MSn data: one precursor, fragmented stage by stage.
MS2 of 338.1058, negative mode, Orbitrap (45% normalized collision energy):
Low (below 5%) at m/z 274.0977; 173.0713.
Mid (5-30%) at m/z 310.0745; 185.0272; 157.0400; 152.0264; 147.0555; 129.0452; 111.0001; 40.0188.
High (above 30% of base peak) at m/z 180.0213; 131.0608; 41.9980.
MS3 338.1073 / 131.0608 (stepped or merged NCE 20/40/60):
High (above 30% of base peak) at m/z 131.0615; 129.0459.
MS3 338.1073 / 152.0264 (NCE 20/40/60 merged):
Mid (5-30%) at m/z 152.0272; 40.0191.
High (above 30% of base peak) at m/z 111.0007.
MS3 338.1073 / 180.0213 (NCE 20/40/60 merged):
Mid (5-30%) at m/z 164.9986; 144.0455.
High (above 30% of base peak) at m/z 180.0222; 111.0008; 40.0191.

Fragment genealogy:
C19H17ClN3O-, minus C11H10ClNO gives C8H7N2-
C19H17ClN3O-, minus C11H10N2O gives C8H7ClN-
C19H17ClN3O-, minus C10H10N2 gives C9H7ClNO-
1. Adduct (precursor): [M-H]-
2. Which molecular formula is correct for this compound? C19H18ClN3O
3. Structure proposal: O=C(Cc1c[nH]c2ncccc12)NC1(c2ccc(Cl)cc2)CCC1
